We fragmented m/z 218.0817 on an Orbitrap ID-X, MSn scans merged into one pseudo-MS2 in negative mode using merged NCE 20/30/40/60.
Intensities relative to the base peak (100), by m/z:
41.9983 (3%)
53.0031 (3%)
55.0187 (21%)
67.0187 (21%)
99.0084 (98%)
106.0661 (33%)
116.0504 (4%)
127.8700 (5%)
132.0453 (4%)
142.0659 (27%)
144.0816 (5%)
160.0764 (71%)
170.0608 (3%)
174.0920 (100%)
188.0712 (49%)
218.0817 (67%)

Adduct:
[M-H]-
Exact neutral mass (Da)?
219.0895
Assigned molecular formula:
C12H13NO3
Annotated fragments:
188.0712 C11H10NO2-, 174.0920 C11H12NO-, 160.0764 C10H10NO-, 142.0659 C10H8N-, 106.0661 C7H8N-, 99.0084 C4H3O3-, 67.0187 C4H3O-, 55.0187 C3H3O-
functional_groups:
carboxylic acid, lactam, benzene ring
Annotation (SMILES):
Cc1ccccc1N1CC(C(=O)O)CC1=O
